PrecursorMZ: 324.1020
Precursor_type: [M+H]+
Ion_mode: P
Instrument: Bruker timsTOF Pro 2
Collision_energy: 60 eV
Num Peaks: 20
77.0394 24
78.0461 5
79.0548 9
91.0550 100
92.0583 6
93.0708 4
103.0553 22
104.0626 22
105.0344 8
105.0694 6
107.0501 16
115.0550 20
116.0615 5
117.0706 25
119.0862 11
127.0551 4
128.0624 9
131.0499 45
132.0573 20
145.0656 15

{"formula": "C14H17N3O4S", "smiles": "CCc1nc(NS(=O)(=O)c2cccc3c2OC(C)(C)C3)no1"}
